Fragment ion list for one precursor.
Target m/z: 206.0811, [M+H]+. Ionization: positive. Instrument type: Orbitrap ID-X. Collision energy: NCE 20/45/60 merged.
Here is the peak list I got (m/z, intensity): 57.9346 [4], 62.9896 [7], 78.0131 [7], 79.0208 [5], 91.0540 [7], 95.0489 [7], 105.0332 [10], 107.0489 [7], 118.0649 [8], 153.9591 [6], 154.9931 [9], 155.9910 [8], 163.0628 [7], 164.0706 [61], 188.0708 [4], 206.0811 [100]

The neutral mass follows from [M+H]+ as 206.0811 - 1.0073 = 205.0738 Da.
Candidates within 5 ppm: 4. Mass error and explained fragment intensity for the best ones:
C11H11NO3 -0.3 ppm, 71%
C9H13F2NS +0.7 ppm, 5%
C6H12ClN5O +3.8 ppm, 48%
C5H12N5O2P +4.7 ppm, 68%
m/z 188.0708: C11H10NO2+ (C11H11NO3); unassigned (C5H12N5O2P).
In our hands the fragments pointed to C11H11NO3: -0.3 ppm, RDBE 7.
Fragment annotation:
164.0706 C9H10NO2+, loss of C2H2O
163.0628 C9H9NO2+, loss of C2H3O
118.0649 C8H8N+, loss of C3H4O3
107.0489 C7H7O+, loss of C4H5NO2
105.0332 C7H5O+, loss of C4H7NO2; benzoyl
95.0489 C6H7O+, loss of C5H5NO2
91.0540 C7H7+, loss of C4H5NO3; benzyl/tropylium
Annotation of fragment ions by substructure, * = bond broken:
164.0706 *Cc1ccc(C(=O)O)cc1N(*)C
163.0628 *Cc1ccc(C(=O)O)cc1N(*)C
Formula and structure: C11H11NO3; CN1C(=O)CCc2ccc(C(=O)O)cc21
